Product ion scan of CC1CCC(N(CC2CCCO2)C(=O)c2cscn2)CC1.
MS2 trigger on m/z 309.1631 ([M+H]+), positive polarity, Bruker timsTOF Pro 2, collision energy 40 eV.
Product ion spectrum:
67.054 8, 83.990 2, 85.065 32, 97.101 3, 111.985 100, 129.012 54, 141.012 11, 195.059 4, 213.070 8
CCS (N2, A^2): 172.0
